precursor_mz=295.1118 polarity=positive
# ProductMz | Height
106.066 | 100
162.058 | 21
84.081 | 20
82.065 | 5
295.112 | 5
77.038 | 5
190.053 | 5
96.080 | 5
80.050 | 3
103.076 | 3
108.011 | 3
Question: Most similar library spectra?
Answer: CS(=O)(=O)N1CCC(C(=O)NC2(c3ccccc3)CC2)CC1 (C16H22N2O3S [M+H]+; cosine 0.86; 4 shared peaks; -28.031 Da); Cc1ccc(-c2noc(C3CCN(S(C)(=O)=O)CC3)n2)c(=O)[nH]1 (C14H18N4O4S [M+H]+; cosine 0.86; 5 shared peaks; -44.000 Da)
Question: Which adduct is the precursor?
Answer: [M+H-CH3OH]+
Question: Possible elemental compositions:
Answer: C15H22N2O4S (+2.2 ppm), C13H25ClFN2O2P (-5.8 ppm), C16H23FN2S2 (+6.3 ppm), C15H23ClN4S (-7.5 ppm), C13H21F3N2O2S (+9.7 ppm); 53 CHNOPSFCl formulas within 10 ppm
Question: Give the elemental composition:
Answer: C15H22N2O4S
Question: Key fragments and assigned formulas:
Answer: 162.058 C6H12NO2S+; 106.066 C7H8N+; 84.081 C5H10N+
Question: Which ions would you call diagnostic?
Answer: 84.081 = tetrahydropyridinium (piperidine type); 77.038 = phenyl
Question: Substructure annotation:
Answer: amide; methoxy; sulfonamide; benzene ring; piperidine
Question: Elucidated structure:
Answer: COCc1ccc(NC(=O)C2CCN(S(C)(=O)=O)CC2)cc1
Question: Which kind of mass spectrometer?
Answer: Bruker timsTOF Pro 2
Question: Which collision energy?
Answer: 20/40/60 eV combined
Question: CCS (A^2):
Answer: 161.6
